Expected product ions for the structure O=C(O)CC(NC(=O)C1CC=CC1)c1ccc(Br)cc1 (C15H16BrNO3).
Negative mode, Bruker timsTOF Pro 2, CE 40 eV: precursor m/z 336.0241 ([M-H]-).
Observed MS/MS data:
78.9176;8, 110.0610;100, 241.9825;7
